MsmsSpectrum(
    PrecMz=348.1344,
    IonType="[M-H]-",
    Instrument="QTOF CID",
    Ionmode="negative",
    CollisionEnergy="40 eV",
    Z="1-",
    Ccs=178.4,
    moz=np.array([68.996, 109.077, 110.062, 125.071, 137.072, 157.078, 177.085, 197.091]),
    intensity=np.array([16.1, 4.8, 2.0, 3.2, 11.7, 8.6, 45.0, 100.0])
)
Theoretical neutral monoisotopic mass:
349.1413
Formulas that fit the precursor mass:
C15H19F4N3O2 (+1.0 ppm), C12H20F5N3O3 (-2.3 ppm), C20H19N3O3 (-2.8 ppm), C11H26F2N3O3PS (+4.6 ppm); 64 CHNOPSFCl formulas within 10 ppm
MolecularFormula:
C15H19F4N3O2
Formula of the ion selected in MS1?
C15H18F4N3O2-
RDBE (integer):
6
Which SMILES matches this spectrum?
CCCC(NC(=O)NCc1ccc(F)cc1)C(=O)NCC(F)(F)F
